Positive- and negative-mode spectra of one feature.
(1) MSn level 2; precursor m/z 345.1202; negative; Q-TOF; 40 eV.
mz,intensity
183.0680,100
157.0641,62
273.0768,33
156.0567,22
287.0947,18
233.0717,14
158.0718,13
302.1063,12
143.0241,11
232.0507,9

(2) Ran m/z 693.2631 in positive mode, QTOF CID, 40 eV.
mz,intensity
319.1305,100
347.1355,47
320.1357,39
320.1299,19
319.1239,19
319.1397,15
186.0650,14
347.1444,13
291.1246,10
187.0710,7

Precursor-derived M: 346.1275 from 345.1202 as [M-H]-, 346.1279 from 693.2631 as [2M+H]+.
{"formula": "C17H14N8O", "fragments": "from the [2M+H]+ precursor, 347.1355 C17H15N8O+; 319.1397 C16H15N8+; 186.0650 C10H8N3O+", "name": "3-(5-methyl-1H-1,2,4-triazol-3-yl)-N-[3-(1H-1,2,3,4-tetrazol-5-yl)phenyl]benzamide", "smiles": "Cc1nc(-c2cccc(C(=O)Nc3cccc(-c4nnn[nH]4)c3)c2)n[nH]1"}
